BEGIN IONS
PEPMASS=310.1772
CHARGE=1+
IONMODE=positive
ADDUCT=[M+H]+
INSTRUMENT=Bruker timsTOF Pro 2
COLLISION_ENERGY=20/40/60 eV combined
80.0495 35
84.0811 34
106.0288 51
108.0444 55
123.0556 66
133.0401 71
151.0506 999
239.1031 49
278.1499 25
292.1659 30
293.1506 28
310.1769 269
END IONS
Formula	C15H23N3O4
Name	5-[6-(methoxymethyl)-2,2-dimethylmorpholine-4-carbonyl]-1-methyl-1H-pyrrole-3-carboxamide
Smiles	COCC1CN(C(=O)c2cc(C(N)=O)cn2C)CC(C)(C)O1
